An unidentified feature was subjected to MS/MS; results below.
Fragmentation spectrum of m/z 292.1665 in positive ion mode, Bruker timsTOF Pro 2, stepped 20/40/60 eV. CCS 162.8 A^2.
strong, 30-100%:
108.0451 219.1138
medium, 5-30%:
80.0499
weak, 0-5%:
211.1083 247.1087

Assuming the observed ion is [M+H]+, M is 292.1665 - 1.0073 = 291.1592 Da.
Considering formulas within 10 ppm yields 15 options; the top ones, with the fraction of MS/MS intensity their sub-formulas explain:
C8H21N9OS +0.8 ppm, 100%
C15H21N3O3 +3.2 ppm, 100%
C9H22N7O2P +6.7 ppm, 100%
C8H18FN9O2 +8.5 ppm, 100%
Rather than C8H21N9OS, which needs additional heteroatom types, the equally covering C15H21N3O3 is selected (+3.2 ppm, RDBE 7).
Fragment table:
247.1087 C13H15N2O3+, loss of dimethylamine or ethylamine (C2H7N)
219.1138 C12H15N2O2+, loss of C3H7NO
108.0451 C6H6NO+, loss of C9H16N2O2
80.0499 C5H6N+, loss of C10H16N2O3
Matched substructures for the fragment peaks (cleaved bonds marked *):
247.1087 *C(=O)C1CC2OCCC2N1C(=O)c1cccn1C
219.1138 *C1CC2OCCC2N1C(=O)c1cccn1C
108.0451 *C(=O)c1cccn1C
80.0499 *c1cccn1C
On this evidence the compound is (3aS,6aS)-N,N-dimethyl-4-(1-methyl-1H-pyrrole-2-carbonyl)-hexahydro-2H-furo[3,2-b]pyrrole-5-carboxamide (C15H21N3O3), SMILES c1cc(C(=O)N2C(C(=O)N(C)C)CC3OCCC32)n(C)c1.
